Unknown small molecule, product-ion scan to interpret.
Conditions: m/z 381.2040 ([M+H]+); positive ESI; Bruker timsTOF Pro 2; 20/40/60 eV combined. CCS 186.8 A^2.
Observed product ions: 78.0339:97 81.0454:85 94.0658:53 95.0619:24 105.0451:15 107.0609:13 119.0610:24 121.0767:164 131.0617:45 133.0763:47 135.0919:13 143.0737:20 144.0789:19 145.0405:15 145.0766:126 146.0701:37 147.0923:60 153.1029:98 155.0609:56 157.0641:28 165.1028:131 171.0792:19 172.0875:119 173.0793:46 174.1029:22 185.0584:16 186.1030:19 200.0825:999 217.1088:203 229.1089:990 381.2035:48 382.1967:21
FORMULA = C20H24N6O2
SMILES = CCc1c(C(=O)NCC2CCCOC2c2cn[nH]c2)cnn1-c1ccccn1
